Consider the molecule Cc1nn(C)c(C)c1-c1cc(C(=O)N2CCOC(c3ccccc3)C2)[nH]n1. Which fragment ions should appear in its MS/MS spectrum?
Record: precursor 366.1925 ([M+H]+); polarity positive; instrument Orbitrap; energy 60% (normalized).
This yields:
56.049 = 27, 79.054 = 39, 91.054 = 13
103.054 = 15, 106.065 = 30, 129.070 = 14
131.060 = 27, 132.068 = 61, 146.084 = 14
147.091 = 95, 148.087 = 81, 175.086 = 12
203.093 = 61, 221.103 = 100
